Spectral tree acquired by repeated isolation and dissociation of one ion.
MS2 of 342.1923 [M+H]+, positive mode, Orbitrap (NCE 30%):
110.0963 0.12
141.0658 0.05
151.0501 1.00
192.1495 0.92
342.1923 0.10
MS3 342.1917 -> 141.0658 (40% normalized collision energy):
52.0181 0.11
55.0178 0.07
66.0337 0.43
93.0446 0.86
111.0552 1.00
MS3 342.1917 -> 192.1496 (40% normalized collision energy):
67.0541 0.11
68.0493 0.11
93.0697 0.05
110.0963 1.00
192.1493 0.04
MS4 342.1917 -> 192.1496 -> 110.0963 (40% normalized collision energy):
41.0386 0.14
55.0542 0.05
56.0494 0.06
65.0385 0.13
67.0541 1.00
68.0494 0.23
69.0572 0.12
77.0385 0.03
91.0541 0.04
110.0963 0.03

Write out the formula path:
C18H24N5O2+ -(C7H6N2O2)-> C11H18N3+ -(C4H6N2)-> C7H12N+
Candidate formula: C18H23N5O2
Q: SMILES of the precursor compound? Cc1cnn(C2CC3CCC(C2)N3C(=O)Cn2cnc(C)cc2=O)c1
